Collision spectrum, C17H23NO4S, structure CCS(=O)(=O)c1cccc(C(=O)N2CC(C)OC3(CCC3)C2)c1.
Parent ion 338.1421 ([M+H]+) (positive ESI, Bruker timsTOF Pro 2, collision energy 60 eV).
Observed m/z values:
strong (>30%): 141.001 [C6H5O2S+] 122.991 [C6H3OS+] 104.027 [C7H4O+] 168.996 [C7H5O3S+] 197.028 [C9H9O3S+]
medium (5-30%): 113.006 [C5H5OS+] 123.999 [C6H4OS+] 76.031 [C6H4+] 92.026 [C6H4O+] 94.996 [C5H3S+] 77.039 [C6H5+] 91.055 [C7H7+] 85.011 169.033 [C8H9O2S+] 138.985 [C6H3O2S+] 96.003 [C5H4S+] 65.039 [C5H5+] 79.055 [C6H7+]
weak (<5%): 107.013 [C6H3O2+] 142.997
